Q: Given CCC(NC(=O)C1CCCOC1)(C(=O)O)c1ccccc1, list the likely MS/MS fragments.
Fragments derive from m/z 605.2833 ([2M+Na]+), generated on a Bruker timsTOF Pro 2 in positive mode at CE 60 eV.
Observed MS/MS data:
strong (>30%): 152.069 153.053 156.078 314.137
medium (5-30%): 134.095 185.057
Ion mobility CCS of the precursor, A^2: 237.9
